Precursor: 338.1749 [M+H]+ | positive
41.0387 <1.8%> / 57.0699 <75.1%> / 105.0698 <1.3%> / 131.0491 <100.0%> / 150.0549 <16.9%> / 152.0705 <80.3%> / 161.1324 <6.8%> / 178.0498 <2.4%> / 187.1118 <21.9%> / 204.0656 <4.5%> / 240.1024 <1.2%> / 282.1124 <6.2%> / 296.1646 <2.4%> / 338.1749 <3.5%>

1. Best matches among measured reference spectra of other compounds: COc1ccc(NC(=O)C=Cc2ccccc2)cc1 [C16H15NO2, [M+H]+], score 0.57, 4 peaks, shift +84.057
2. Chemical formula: C21H23NO3
3. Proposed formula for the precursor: C21H24NO3+
4. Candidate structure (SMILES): CC(C)(C)c1ccc(C=CC(=O)Nc2ccc3c(c2)OCCO3)cc1
5. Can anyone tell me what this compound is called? 3-(4-tert-butylphenyl)-N-(2,3-dihydro-1,4-benzodioxin-6-yl)prop-2-enamide
6. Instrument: Orbitrap ID-X
7. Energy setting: NCE 45
